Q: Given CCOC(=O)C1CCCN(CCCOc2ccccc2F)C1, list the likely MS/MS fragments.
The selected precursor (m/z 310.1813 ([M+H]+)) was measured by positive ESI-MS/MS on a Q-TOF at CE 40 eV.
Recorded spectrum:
+++ (>30%): 142.0870, 170.1183
++ (5-30%): 98.0971, 124.1129, 125.0404, 156.1025, 236.1450, 282.1499
Ion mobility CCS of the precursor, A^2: 173.4
